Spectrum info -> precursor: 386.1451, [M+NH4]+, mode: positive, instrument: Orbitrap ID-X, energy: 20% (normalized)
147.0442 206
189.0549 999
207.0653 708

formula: C17H20O9
precursor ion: C17H24NO9+
fragments: 207.0653 C11H11O4+; 189.0549 C11H9O3+; 147.0442 C9H7O2+
np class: Shikimates and Phenylpropanoids > Coumarins
smiles: O=C(O)CCc1cc2ccoc2cc1OC1OC(CO)C(O)C(O)C1O
name: Cnidioside A
main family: Apiaceae
